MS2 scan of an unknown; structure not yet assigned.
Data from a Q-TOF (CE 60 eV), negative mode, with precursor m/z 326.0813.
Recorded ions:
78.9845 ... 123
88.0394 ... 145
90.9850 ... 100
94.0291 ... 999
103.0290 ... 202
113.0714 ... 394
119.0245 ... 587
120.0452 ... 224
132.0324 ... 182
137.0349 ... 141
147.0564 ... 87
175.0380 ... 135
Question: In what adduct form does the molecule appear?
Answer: [M-H]-
Question: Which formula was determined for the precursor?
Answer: C13H16N3O5S-
Question: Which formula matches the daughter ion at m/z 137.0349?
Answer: C6H5N2O2-
Question: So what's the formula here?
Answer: C13H17N3O5S
Question: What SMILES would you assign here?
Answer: CC(NC(=O)c1cccnc1O)C(=O)N1CCS(=O)(=O)CC1
